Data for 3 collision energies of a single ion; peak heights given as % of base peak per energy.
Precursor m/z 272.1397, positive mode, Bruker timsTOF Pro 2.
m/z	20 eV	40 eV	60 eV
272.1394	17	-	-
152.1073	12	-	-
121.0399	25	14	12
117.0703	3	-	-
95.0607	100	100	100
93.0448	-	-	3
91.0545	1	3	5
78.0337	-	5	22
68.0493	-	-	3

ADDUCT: [M+H]+
FRAGMENTS: 152.1073 C9H14NO+; 121.0399 C6H5N2O+; 95.0607 C5H7N2+; 78.0337 C5H4N+
FORMULA: C15H17N3O2
SMILES: O=C(Nc1ccncc1)NC(CO)Cc1ccccc1
